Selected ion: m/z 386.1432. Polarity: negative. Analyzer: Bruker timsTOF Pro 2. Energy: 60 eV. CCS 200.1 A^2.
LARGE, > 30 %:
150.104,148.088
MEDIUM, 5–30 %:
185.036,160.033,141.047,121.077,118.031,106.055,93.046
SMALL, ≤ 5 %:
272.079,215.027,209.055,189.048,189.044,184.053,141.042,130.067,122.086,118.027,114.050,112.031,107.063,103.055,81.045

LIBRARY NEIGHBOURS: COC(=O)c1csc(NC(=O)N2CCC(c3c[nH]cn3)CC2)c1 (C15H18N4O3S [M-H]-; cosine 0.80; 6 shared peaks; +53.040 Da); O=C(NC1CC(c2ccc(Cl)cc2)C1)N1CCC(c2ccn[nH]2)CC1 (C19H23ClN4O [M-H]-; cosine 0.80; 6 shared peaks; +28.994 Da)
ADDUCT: [M-H]-
NEUTRAL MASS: 387.1507
CANDIDATE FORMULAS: C19H19F2N5O2 (-0.5 ppm), C14H25N7O2S2 (-1.6 ppm), C25H17N5 (+5.4 ppm); 95 CHNOPSFCl formulas within 10 ppm
FORMULA: C19H19F2N5O2
SMILES: O=C(c1c[nH]nc1-c1cccc(OC(F)F)c1)N1CCC(c2ccn[nH]2)CC1
NAME: 1-{3-[3-(difluoromethoxy)phenyl]-1H-pyrazole-4-carbonyl}-4-(1H-pyrazol-5-yl)piperidine
